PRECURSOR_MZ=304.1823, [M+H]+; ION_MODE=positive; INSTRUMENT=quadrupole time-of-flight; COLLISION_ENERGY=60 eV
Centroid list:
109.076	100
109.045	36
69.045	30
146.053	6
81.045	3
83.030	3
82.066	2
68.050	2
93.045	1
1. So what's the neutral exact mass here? 303.1747
2. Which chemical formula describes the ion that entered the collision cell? C17H23FN3O+
3. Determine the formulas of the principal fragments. 109.076 C6H9N2+; 109.045 C7H6F+; 69.045 C3H5N2+
4. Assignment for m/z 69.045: C3H5N2+
5. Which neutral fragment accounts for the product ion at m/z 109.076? C11H14FNO
6. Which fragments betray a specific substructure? 109.045 = fluorobenzyl
7. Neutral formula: C17H22FN3O
8. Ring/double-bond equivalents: 8
9. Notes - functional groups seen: amide, benzene ring, imidazole, aryl fluoride
10. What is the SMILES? CC(CC(=O)NC(C)(C)c1ncc[nH]1)Cc1cccc(F)c1
